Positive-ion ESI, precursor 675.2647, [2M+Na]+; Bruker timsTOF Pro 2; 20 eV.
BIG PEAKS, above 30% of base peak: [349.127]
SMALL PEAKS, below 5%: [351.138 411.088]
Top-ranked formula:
C17H18N4O3
The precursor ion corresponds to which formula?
C34H36N8NaO6+
Product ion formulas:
349.127 C17H18N4NaO3+
